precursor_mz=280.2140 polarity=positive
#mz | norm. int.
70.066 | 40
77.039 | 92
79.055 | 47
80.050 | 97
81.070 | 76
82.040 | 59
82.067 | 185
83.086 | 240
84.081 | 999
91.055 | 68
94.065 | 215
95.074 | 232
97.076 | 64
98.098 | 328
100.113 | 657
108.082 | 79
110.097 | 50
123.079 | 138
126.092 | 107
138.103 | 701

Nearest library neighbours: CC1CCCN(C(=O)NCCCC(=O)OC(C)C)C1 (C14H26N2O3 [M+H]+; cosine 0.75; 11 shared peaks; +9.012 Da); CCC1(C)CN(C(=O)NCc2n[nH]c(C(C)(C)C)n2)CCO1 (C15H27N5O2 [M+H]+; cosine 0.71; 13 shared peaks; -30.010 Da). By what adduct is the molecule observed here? [M+H]+. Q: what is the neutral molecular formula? C14H25N5O. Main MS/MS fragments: 138.103 C7H12N3+, 100.113 C6H14N+, 98.098 C6H12N+, 95.074 C6H9N+, 94.065 C6H8N+, 84.081 C5H10N+, 83.086 C6H11+, 82.067 C5H8N+. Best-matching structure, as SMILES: CC1CCCN(C(=O)NCc2n[nH]c(C(C)(C)C)n2)C1. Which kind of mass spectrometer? Bruker timsTOF Pro 2. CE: 60 eV. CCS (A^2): 172.3.
